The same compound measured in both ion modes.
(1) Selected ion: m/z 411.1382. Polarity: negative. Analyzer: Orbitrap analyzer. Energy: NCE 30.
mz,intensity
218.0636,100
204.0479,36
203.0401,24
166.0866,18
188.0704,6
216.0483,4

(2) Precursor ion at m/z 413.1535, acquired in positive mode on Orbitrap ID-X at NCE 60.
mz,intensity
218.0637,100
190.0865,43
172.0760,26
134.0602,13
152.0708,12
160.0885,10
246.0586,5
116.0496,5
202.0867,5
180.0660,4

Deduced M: 412.1455 from 411.1382 as [M-H]-; 412.1462 from 413.1535 as [M+H]+.
Formula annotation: C22H24N2O4S. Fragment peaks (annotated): from the [M+H]+ precursor, 218.0637 C12H12NOS+; 190.0865 C11H12NO2+; 172.0760 C11H10NO+; 152.0708 C8H10NO2+; 134.0602 C8H8NO+. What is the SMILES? CCOC(=O)c1c(C)[nH]c(C(=O)CSc2cc(C)c3ccc(OC)cc3n2)c1C.
